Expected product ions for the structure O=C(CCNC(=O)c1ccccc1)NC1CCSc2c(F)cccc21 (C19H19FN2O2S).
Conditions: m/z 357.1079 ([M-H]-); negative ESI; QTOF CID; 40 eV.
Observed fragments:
above 30% of base peak: 154.0131 [C7H5FNS-]
5-30%: 120.0459 [C7H6NO-] / 127.0027 [C6H4FS-] / 151.9976 [C7H3FNS-] / 182.0450 [C9H9FNS-] / 196.0240 [C9H7FNOS-] / 208.0249 [C10H7FNOS-]
below 5%: 236.0540
Ion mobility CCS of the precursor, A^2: 181.4
